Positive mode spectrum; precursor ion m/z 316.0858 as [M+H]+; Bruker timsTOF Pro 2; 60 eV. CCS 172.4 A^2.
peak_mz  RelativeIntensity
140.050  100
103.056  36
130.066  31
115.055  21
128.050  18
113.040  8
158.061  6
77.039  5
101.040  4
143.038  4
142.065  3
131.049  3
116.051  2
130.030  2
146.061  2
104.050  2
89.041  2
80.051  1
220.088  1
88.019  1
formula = C16H14ClN3O2
smiles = Cc1nn(Cc2cc(C(=O)O)c3ccccc3n2)c(C)c1Cl
